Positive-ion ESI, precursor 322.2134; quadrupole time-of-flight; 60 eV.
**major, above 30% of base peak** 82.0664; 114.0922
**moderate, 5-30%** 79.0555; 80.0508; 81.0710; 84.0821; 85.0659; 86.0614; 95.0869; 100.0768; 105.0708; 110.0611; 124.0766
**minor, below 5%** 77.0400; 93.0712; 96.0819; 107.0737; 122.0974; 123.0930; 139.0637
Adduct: [M+H]+
Formula: C17H27N3O3
Smiles: C1CCC(COC)(C(=O)NC)N1C(=O)CC1(C#N)CCCCC1
